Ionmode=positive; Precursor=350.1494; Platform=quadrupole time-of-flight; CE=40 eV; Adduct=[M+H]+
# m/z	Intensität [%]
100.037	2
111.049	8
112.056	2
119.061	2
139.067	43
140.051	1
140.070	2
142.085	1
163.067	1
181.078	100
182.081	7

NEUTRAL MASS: 349.1413
FORMULA: C15H19F4N3O2
RDBE: 6
GROUPS: amide, aniline nitrogen, benzene ring, trifluoromethyl, aryl fluoride
SMILES: CC(=O)Nc1ccc(F)c(NCC(=O)N(CC(F)(F)F)C(C)C)c1
